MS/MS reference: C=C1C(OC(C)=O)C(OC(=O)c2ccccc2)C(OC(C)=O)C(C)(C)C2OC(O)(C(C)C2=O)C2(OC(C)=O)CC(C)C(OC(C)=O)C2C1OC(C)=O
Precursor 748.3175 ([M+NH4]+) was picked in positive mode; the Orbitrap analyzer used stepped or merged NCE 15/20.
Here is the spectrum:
105.0330:38[C7H5O+] 145.0640:8 215.1068:6 281.1537:16 299.1637:15 309.1486:47 327.1590:100 341.1740:8 345.1690:9 369.1696:62 387.1801:22 429.1904:13 431.1838:8 447.2004:9 489.2133:8[C26H33O9+] 491.2055:12 549.2334:11[C28H37O11+] 551.2286:8[C31H35O9+] 611.2489:64[C33H39O11+] 671.2690:24[C35H43O13+]
